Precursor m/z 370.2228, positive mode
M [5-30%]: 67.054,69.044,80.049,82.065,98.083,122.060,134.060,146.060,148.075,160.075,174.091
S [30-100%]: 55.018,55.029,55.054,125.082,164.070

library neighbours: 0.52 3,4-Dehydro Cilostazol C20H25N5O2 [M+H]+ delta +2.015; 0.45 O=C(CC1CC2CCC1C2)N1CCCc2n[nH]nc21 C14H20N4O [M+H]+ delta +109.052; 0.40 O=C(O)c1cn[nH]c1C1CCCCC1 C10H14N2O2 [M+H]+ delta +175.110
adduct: [M+H]+
candidate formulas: C19H31NO6 (+1.0 ppm), C17H33F2NO3S (+1.6 ppm), C20H27N5O2 (-2.6 ppm), C11H29FN9O2P (-2.9 ppm), C12H29ClFN9O (-3.4 ppm); 17 CHNOPSFCl formulas within 5 ppm
formula: C20H27N5O2
smiles: O=C1CCc2cc(OCCCCc3nnnn3C3CCCCC3)ccc2N1
name: cilostazol
instrument: Orbitrap ID-X
collision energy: NCE 60%
